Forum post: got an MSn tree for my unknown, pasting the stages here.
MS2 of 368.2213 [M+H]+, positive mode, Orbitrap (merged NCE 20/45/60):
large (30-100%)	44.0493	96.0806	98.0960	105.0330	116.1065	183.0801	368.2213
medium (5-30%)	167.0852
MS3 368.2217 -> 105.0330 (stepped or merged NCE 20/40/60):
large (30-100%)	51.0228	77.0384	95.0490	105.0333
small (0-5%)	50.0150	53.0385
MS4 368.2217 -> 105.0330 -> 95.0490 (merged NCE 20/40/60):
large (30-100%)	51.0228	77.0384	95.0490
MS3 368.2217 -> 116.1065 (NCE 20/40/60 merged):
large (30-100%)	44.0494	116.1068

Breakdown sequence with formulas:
C23H30NO3+ -(C17H16O2)-> C6H14NO+
formula	C23H29NO3
smiles	CCCOC(C(=O)OC1CCN(C)CC1)(c1ccccc1)c1ccccc1
name	Propiverine
